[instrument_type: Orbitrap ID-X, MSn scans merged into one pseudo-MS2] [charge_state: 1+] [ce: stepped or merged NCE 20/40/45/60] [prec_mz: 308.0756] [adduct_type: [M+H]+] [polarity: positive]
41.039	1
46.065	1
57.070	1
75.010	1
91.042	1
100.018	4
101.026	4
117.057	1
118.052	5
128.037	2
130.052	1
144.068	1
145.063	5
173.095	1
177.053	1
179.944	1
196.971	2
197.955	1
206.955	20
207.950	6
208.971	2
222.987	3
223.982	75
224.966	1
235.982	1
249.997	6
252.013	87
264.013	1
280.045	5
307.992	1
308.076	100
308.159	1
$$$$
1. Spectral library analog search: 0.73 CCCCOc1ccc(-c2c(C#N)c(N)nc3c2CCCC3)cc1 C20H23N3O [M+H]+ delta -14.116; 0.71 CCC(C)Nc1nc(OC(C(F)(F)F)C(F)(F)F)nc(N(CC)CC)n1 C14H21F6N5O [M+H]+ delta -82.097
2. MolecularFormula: C14H18BrN3
3. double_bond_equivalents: 7
4. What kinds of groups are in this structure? benzene ring; pyrimidine; aryl bromide
5. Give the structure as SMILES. CCCCN(CC)c1ncnc2ccc(Br)cc12
